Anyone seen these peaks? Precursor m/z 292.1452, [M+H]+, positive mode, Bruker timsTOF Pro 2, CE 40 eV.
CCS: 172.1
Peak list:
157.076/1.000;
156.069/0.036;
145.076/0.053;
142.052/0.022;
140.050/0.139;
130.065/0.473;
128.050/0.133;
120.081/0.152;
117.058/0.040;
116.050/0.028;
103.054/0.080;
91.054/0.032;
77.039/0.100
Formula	C18H17N3O
Smiles	Cc1ccccc1NC(=O)Cn1cc(-c2ccccc2)cn1
